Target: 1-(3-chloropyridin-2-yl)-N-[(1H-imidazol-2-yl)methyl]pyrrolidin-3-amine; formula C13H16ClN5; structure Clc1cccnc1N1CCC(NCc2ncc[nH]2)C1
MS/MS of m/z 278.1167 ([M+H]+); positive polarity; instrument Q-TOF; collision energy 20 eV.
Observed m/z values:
278.117 [1.000] [C13H17ClN5+]
210.080 [0.270] [C10H13ClN3+]
198.080 [0.810] [C9H13ClN3+]
181.053 [0.275] [C9H10ClN2+]
179.038 [0.088] [C9H8ClN2+]
153.022 [0.025] [C7H6ClN2+]
141.022 [0.025] [C6H6ClN2+]
129.022 [0.030] [C5H6ClN2+]
82.066 [0.035] [C5H8N+]
81.046 [0.072] [C4H5N2+]
69.046 [0.038] [C3H5N2+]
